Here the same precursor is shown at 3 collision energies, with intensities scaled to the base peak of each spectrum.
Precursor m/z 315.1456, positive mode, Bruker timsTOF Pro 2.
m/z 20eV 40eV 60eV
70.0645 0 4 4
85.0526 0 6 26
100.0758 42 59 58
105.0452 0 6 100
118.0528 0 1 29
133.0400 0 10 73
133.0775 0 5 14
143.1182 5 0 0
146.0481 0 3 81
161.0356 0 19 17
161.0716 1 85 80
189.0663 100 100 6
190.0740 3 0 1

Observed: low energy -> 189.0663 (C10H9N2O2+) base peak; high energy -> 105.0452 (C6H5N2+) base peak.
Q: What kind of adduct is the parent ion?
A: [M+H]+
Q: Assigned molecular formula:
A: C16H18N4O3
Q: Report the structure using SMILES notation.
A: CCn1c(=O)[nH]c2ccc(C(=O)N3CC(=O)N(C)C4CC43)cc21
